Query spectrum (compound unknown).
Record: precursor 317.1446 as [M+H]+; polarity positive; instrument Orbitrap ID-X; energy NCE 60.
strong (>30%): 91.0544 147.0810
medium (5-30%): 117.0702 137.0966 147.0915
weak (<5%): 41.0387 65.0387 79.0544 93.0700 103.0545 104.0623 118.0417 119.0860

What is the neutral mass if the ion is [M+H]+? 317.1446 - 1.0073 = 316.1373 Da.
formula_candidates=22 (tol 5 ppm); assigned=C16H20N4OS; error=+4.9 ppm; rdbe=9
Which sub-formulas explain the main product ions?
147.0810 C10H11O+, loss of C6H10N4S
117.0702 C9H9+, loss of C7H12N4OS
91.0544 C7H7+, loss of C9H14N4OS; benzyl/tropylium
Observed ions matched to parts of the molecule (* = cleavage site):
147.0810 *C(=O)c1ccc(CCC)cc1
117.0702 *c1ccc(CCC)cc1
91.0544 *Cc1ccc(*)cc1
Identified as CCCc1ccc(C(=O)N2CCN(c3cnsn3)CC2)cc1 (molecular formula C16H20N4OS).
Be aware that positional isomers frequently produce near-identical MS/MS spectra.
